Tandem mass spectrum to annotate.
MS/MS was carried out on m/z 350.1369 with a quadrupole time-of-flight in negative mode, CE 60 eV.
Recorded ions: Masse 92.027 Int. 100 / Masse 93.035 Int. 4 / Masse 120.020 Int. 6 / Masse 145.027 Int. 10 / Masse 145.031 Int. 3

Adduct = [M-H]-
Neutral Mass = 351.1446
Fragments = 145.031 C9H5O2-; 145.027 C7H4F3-
Formula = C19H20F3NO2
Smiles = CC(C)OCc1ccc(C(=O)NCc2cccc(C(F)(F)F)c2)cc1
